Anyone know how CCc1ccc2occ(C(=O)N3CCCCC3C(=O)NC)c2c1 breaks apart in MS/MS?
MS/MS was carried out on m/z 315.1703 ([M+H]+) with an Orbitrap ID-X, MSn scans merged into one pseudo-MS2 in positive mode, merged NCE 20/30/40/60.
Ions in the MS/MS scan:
50.0151 2 C4H2+
63.0229 3 C5H3+
65.0385 3 C5H5+
76.0307 5 C6H4+
89.0385 5 C7H5+
91.0542 24 C7H7+
102.0464 22 C8H6+
115.0542 22 C9H7+
116.0620 2 C9H8+
117.0699 7 C9H9+
130.0413 16 C9H6O+
158.0362 6 C10H6O2+
173.0597 100 C11H9O2+
256.1333 20 C16H18NO2+
284.1286 8 C17H18NO3+
